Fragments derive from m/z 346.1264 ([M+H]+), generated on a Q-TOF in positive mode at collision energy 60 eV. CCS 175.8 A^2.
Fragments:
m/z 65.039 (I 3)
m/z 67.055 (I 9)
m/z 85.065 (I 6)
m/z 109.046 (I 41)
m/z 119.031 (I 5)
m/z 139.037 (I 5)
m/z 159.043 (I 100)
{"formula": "C16H18F3NO4", "name": "2-[1-(oxan-3-yl)-N-{[4-(trifluoromethyl)phenyl]methyl}formamido]acetic acid", "smiles": "O=C(O)CN(Cc1ccc(C(F)(F)F)cc1)C(=O)C1CCCOC1"}
